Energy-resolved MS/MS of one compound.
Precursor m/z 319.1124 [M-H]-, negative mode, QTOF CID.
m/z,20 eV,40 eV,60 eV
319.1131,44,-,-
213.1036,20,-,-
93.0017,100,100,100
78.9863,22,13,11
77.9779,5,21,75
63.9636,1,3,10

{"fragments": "213.1036 C13H13N2O-; 93.0017 C2H5O2S-; 78.9863 CH3O2S-; 77.9779 CH2O2S-; 63.9636 O2S-", "formula": "C16H20N2O3S", "smiles": "c1ccc(CN(C)C(=O)NCCS(C)(=O)=O)c2ccccc12", "name": "3-(2-methanesulfonylethyl)-1-methyl-1-[(naphthalen-1-yl)methyl]urea"}
